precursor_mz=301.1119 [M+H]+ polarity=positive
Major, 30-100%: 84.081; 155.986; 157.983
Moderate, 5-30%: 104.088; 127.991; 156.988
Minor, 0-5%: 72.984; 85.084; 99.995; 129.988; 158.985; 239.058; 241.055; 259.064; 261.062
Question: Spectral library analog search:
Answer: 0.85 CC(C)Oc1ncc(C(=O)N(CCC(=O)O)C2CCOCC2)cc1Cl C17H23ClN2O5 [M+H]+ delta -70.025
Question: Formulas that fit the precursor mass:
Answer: C14H18ClFN2O2 (+1.8 ppm), C17H17ClN2O (+5.6 ppm), C8H21N4O4PS (+8.4 ppm); 41 CHNOPSFCl formulas within 10 ppm
Question: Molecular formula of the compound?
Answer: C14H18ClFN2O2
Question: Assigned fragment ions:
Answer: 259.064 C11H13ClFN2O2+, 239.058 C11H12ClN2O2+, 155.986 C6H3ClNO2+, 104.088 C5H11FN+, 84.081 C5H10N+
Question: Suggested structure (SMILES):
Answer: CC(C)Oc1ncc(C(=O)N2CCCC(F)C2)cc1Cl
Question: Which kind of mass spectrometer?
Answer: Bruker timsTOF Pro 2
Question: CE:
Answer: 40 eV
Question: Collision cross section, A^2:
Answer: 171.7
